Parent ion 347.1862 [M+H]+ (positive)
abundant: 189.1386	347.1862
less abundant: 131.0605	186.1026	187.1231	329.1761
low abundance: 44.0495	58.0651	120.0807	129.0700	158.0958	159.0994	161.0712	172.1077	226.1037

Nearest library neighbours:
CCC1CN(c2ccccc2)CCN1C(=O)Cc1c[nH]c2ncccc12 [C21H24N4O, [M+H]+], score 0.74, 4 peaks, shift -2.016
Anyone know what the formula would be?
C21H22N4O
Groups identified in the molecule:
amide, aniline nitrogen, benzene ring, pyrrolidine, pyrazole
SMILES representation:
O=C(Cc1ccc2[nH]ncc2c1)N1CC2CN(c3ccccc3)CC2C1
Instrument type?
Orbitrap ID-X
Which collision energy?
20% (normalized)
